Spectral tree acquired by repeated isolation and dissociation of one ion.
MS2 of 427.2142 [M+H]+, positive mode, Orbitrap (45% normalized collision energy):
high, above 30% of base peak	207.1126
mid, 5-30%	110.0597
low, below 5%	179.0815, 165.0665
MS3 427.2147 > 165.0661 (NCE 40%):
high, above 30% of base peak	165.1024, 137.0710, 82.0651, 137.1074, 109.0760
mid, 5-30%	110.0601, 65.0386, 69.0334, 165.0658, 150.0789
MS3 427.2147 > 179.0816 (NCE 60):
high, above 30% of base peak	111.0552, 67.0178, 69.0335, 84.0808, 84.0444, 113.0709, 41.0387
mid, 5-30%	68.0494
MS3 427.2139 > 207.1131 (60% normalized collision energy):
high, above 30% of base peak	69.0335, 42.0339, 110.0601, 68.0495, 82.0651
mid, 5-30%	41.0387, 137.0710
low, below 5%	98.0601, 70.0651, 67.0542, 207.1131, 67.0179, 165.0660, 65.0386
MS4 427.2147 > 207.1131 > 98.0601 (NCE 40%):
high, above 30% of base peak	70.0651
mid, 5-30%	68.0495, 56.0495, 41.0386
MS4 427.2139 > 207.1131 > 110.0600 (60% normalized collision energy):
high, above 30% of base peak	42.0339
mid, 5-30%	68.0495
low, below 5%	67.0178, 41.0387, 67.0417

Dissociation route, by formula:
C23H28FN4O3+ -(C15H19FN2O)-> C8H9N2O2+
C23H28FN4O3+ -(C14H17FN2O)-> C9H11N2O2+
C23H28FN4O3+ -(C12H13FN2O)-> C11H15N2O2+
FORMULA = C23H27FN4O3
SMILES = Cc1nc2n(c(=O)c1CCN1CCC(c3noc4cc(F)ccc34)CC1)CCCC2O
NAME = Paliperidone
